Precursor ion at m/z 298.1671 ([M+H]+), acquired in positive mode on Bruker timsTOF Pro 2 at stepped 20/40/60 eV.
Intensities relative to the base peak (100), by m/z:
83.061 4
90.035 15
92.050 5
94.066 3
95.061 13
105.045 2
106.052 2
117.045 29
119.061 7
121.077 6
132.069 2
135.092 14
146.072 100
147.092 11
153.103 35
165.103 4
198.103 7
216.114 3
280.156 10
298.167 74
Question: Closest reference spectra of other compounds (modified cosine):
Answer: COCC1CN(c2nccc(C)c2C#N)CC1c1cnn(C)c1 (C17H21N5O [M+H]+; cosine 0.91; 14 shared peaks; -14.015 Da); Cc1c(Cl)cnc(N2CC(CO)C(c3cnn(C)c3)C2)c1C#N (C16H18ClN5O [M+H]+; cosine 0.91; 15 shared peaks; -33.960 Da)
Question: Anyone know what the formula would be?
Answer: C16H19N5O
Question: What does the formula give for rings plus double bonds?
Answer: 10
Question: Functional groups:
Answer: alcohol; nitrile; pyridine; pyrrolidine; pyrazole
Question: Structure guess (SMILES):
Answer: c1cc(N2CC(CO)C(c3cnn(C)c3)C2)nc(C#N)c1C
